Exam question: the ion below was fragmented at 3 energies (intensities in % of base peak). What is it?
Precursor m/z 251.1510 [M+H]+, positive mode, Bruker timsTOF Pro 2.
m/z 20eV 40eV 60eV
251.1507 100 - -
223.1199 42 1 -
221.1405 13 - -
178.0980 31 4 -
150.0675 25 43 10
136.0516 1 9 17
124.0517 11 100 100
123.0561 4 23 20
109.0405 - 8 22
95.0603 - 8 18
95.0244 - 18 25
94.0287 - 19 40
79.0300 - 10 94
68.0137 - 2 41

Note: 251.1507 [C12H19N4O2+] is the top peak at low CE, replaced by 124.0517 [C5H6N3O+] once the energy is high.
1. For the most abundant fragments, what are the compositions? 223.1199 C10H15N4O2+, 221.1405 C11H17N4O+, 178.0980 C9H12N3O+, 150.0675 C7H8N3O+, 136.0516 C6H6N3O+, 124.0517 C5H6N3O+, 123.0561 C6H7N2O+, 109.0405 C5H5N2O+
2. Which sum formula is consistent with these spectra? C12H18N4O2
3. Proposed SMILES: CCOc1cc(N2CC(NC3COC3)C2)ncn1
